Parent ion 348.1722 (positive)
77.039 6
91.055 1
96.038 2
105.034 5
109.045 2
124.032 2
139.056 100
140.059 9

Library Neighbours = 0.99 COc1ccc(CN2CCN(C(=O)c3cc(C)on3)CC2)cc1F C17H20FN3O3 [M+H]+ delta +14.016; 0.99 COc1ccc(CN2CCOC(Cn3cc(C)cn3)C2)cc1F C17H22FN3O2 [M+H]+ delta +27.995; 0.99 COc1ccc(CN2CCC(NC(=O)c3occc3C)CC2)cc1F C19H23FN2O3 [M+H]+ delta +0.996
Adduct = [M+H]+
Formula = C18H22FN3O3
Rdbe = 9
Name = 1-(3,5-dimethyl-1,2-oxazole-4-carbonyl)-4-[(3-fluoro-4-methoxyphenyl)methyl]piperazine
Smiles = COc1ccc(CN2CCN(C(=O)c3c(C)noc3C)CC2)cc1F
Instrument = Bruker timsTOF Pro 2
Collision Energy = stepped 20/40/60 eV
Ccs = 189.1
